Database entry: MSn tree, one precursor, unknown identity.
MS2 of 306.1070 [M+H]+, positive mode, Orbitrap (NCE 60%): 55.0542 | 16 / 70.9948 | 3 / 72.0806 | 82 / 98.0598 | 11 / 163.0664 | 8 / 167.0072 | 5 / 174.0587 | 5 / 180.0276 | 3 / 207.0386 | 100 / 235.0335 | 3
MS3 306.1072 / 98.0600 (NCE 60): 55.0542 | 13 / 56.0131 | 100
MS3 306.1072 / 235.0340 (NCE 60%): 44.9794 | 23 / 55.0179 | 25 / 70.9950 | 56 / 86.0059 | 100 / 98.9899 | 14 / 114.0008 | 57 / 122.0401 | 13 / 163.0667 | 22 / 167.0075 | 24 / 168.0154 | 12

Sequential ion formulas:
C15H17FN3OS+, minus C10H9FN2S gives C5H8NO+
C15H17FN3OS+, minus C4H9N gives C11H8FN2OS+
{"formula": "C15H16FN3OS", "smiles": "O=C(Cc1csc(Nc2ccc(F)cc2)n1)N1CCCC1"}
